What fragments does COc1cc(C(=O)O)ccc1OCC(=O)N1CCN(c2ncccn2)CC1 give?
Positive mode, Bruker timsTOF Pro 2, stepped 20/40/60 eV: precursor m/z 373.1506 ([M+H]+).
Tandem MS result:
373.152:999 = C18H21N4O5+
120.056:443 = C6H6N3+
122.072:311 = C6H8N3+
108.056:212 = C5H6N3+
166.026:186
148.087:122 = C8H10N3+
96.056:120 = C4H6N3+
181.050:99 = C9H9O4+
165.114:98 = C8H13N4+
177.114:95 = C9H13N4+
165.019:84 = C8H5O4+
163.098:78 = C8H11N4+
355.141:64 = C18H19N4O4+
149.085:46
146.071:45 = C8H8N3+
79.029:42 = C4H3N2+
138.066:39
134.072:36 = C7H8N3+
153.055:36 = C8H9O3+
85.052:34
